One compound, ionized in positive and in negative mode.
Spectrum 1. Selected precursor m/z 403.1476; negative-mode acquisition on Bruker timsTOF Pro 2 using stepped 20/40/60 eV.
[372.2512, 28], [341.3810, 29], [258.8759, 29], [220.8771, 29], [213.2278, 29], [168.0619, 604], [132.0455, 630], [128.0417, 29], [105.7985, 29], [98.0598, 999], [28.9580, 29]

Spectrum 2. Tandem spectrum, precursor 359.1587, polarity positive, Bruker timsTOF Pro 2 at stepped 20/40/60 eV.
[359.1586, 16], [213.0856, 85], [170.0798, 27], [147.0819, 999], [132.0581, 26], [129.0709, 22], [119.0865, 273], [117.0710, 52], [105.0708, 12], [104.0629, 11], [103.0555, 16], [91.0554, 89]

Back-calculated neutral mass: 358.1494 from 403.1476 as [M+HCOO]-, 358.1514 from 359.1587 as [M+H]+.
Formula: C17H21F3N2O3
Fragments: from the [M+H]+ precursor, 213.0856 C7H12F3N2O2+; 117.0710 C6H10FO+
Smiles: Cc1cccc2c1OCCC2NC(=O)N1CCOC(C(F)(F)F)C1C
